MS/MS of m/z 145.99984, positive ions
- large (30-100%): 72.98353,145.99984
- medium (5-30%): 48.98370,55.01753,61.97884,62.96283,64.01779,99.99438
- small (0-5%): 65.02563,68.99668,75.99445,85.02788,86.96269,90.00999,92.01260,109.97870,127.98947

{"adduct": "[M+H]+", "candidate_formulas": "C4H4NO3P (-2.2 ppm), C5H4ClNO2 (-3.4 ppm)", "formula": "C5H4ClNO2", "fragments": "109.97870 C5HClN+; 99.99438 C4H3ClN+; 92.01260 C5H2NO+; 64.01779 C4H2N+", "neutral_losses": "H4O2 (two waters) to 109.97870", "smiles": "O=c1cc(O)c(Cl)c[nH]1", "name": "Gimeracil", "instrument": "Orbitrap ID-X", "collision_energy": "60% (normalized)"}
